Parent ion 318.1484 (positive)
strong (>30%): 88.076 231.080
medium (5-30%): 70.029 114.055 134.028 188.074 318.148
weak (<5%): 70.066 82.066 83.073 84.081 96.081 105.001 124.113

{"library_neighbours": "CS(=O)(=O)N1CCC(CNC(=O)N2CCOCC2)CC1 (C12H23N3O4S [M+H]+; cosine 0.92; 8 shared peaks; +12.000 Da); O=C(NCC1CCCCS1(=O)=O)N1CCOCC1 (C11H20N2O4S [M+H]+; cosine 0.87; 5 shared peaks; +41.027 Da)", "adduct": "[M+H]+", "candidate_formulas": "C13H23N3O4S (+0.6 ppm), C16H20ClN5 (+1.3 ppm), C8H18F3N7O3 (-3.8 ppm), C17H15N7 (+7.0 ppm), C9H19N9O2S (+9.1 ppm); 43 CHNOPSFCl formulas within 10 ppm", "formula": "C13H23N3O4S", "fragments": "231.080 C9H15N2O3S+; 188.074 C8H14NO2S+; 114.055 C5H8NO2+; 88.076 C4H10NO+; 70.029 C3H4NO+", "groups": "sulfonamide; urea; piperidine; morpholine", "smiles": "C(=O)(NC1CCCN(S(=O)(=O)C2CC2)C1)N1CCOCC1", "instrument": "Bruker timsTOF Pro 2", "collision_energy": "20/40/60 eV combined", "ccs": "170.0"}
